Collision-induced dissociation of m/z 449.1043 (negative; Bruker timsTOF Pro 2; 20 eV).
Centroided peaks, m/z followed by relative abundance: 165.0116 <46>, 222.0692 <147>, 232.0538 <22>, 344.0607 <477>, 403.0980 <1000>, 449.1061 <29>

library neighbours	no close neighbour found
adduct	[M+HCOO]-
formula	C21H22Cl2N2O2
precursor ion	C22H23Cl2N2O4-
neutral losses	CH2O2 (formic acid from the adduct) to 403.0980
smiles	CC(=O)NC(CC(=O)N1CCCC1c1ccc(Cl)cc1)c1ccc(Cl)cc1
name	N-[1-(4-chlorophenyl)-3-[2-(4-chlorophenyl)pyrrolidin-1-yl]-3-oxopropyl]acetamide
